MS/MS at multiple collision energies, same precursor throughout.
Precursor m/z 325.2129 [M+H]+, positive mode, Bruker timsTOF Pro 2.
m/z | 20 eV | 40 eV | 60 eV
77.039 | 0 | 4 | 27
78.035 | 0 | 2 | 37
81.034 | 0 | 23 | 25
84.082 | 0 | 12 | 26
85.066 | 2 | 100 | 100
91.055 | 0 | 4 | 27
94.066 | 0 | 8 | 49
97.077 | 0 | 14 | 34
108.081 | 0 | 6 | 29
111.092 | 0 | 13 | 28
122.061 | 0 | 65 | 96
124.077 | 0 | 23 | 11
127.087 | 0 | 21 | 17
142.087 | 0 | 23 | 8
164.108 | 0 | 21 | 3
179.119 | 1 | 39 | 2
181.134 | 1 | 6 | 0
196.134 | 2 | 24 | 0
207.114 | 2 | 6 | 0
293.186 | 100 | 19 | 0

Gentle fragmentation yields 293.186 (C16H25N2O3+) as the main ion, while stronger fragmentation makes 85.066 (C5H9O+) the main ion.
Based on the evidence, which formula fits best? C17H28N2O4. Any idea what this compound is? 2-cyclopropyl-1-[4-(2-cyclopropyl-2-methoxyacetyl)-2-methylpiperazin-1-yl]-2-methoxyethan-1-one. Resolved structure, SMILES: COC(C(=O)N1CCN(C(=O)C(OC)C2CC2)C(C)C1)C1CC1.
